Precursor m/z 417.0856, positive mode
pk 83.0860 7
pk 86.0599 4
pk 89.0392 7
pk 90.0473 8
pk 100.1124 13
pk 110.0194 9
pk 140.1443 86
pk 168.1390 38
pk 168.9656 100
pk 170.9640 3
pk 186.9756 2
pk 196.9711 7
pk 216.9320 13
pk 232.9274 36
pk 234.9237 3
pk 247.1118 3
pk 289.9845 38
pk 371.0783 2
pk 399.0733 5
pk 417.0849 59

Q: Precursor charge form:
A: [M+H]+
Q: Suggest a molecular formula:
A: C17H25BrN2O3S
Q: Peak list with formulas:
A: 168.9656 C7H6Br+; 168.1390 C10H18NO+; 140.1443 C9H18N+
Q: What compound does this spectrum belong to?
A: 2-(4-bromo-2-methylbenzenesulfonamido)-N-(cyclopentylmethyl)-2-methylpropanamide
Q: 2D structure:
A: Cc1cc(Br)ccc1S(=O)(=O)NC(C)(C)C(=O)NCC1CCCC1
Q: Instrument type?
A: Bruker timsTOF Pro 2
Q: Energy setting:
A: 20/40/60 eV combined
Q: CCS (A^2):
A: 193.6
